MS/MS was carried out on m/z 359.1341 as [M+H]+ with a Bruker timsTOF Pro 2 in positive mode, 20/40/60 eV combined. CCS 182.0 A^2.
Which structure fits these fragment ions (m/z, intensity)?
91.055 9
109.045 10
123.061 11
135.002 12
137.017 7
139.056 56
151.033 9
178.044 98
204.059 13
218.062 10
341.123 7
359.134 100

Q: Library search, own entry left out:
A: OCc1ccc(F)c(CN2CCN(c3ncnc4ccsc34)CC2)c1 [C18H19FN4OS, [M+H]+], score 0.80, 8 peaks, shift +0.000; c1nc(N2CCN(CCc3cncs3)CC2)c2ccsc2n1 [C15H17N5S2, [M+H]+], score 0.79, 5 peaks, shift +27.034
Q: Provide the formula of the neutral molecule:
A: C18H19FN4OS
Q: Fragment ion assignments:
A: 204.059 C10H10N3S+, 178.044 C8H8N3S+, 139.056 C8H8FO+
Q: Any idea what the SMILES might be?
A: OCc1ccc(F)c(CN2CCN(c3ncnc4sccc34)CC2)c1
